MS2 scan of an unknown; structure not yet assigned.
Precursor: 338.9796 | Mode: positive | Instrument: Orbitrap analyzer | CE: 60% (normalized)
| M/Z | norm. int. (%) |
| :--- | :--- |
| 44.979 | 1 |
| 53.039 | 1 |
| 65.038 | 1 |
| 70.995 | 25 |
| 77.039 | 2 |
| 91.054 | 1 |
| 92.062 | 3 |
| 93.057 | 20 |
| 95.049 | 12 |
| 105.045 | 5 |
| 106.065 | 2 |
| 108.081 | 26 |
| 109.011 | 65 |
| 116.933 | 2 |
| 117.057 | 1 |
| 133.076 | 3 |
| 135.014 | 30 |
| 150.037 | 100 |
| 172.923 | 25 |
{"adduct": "[M+H]+", "diagnostic_ions": "77.039 = phenyl", "formula": "C13H11BrN2O2S", "groups": "amide; aniline nitrogen; benzene ring; furan; aryl bromide", "smiles": "CN(C(=S)NC(=O)c1ccc(Br)o1)c1ccccc1", "name": "N'-(5-bromo-2-furoyl)-N-methyl-N-phenylthiourea"}
